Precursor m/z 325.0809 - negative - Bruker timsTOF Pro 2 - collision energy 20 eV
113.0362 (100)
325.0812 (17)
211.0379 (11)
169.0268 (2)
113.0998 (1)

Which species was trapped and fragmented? [M-H]-. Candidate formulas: C15H13F3N2O3 (+1.1 ppm), C14H24Cl2O2S (+2.4 ppm), C13H24ClO3PS (+2.9 ppm), C9H18ClF3N2O5 (+7.8 ppm), C17H20ClFOS (-7.9 ppm); 81 CHNOPSFCl formulas within 10 ppm. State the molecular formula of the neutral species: C15H13F3N2O3. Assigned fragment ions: 211.0379 C11H6F3O-. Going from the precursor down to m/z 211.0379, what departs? C4H6N2O2. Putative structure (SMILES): CNC(=O)CNC(=O)c1ccc(-c2cccc(C(F)(F)F)c2)o1.
